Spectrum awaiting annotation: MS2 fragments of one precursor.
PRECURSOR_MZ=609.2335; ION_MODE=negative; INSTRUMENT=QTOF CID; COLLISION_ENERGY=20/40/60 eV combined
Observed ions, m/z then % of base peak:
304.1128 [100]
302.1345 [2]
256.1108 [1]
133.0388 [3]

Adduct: [2M-H]-
Formula: C15H19N3O2S
Smiles: [nH]1c(=O)[nH]c2cc(C(=O)NC3CCCC(SC)C3)ccc12
Name: N-[3-(methylsulfanyl)cyclohexyl]-2-oxo-2,3-dihydro-1H-1,3-benzodiazole-5-carboxamide
